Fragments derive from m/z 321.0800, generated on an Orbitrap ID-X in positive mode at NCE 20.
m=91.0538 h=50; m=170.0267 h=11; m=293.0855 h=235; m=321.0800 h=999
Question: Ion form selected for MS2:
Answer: [M+H]+
Question: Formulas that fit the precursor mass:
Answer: C17H12N4OS (-1.4 ppm), C11H11F3N4O4 (-1.6 ppm), C12H12F4N4S (+2.6 ppm), C11H17ClF4N2S (-3.1 ppm), C9H11ClF2N8O (+4.6 ppm); 34 CHNOPSFCl formulas within 5 ppm
Question: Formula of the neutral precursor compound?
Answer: C17H12N4OS
Question: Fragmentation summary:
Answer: 293.0855 C16H13N4S+, 91.0538 C7H7+
Question: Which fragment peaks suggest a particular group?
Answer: 91.0538 = benzyl/tropylium
Question: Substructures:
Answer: benzene ring
Question: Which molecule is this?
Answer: 7-benzyl-3-phenyl-4H-[1,3,4]thiadiazolo[2,3-c][1,2,4]triazin-4-one
Question: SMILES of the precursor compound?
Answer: O=c1c(-c2ccccc2)nnc2sc(Cc3ccccc3)nn12
